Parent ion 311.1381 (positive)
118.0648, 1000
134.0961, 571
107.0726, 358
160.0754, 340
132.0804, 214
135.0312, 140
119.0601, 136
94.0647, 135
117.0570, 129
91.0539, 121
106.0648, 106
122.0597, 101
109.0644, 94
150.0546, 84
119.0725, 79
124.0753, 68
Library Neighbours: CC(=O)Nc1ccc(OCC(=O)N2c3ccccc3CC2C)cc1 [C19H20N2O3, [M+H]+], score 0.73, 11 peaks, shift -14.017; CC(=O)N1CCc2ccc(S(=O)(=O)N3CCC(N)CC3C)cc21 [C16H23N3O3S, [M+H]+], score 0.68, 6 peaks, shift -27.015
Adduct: [M+H]+
Formula: C18H18N2O3
Fragments: 160.0754 C10H10NO+, 134.0961 C9H12N+, 132.0804 C9H10N+, 118.0648 C8H8N+, 107.0726 C7H9N+
Smiles: COc1ccccc1N1C(=O)CC(Nc2ccc(C)cc2)C1=O
Instrument: Orbitrap ID-X
Collision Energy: 60% (normalized)
